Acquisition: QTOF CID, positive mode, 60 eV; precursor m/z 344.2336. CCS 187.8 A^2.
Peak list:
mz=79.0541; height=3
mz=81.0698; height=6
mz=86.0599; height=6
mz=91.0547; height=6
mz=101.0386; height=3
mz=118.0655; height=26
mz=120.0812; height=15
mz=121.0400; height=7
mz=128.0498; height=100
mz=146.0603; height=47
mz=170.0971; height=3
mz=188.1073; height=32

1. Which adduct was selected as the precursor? [M+H]+
2. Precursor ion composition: C20H30N3O2+
3. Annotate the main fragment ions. 188.1073 C12H14NO+; 146.0603 C9H8NO+; 128.0498 C9H6N+
4. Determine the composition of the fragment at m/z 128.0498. C9H6N+
5. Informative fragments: 91.0547 = benzyl/tropylium
6. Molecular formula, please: C20H29N3O2
7. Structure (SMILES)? CC(=O)NC1CCC(NCCCC(=O)N2CCc3ccccc32)CC1
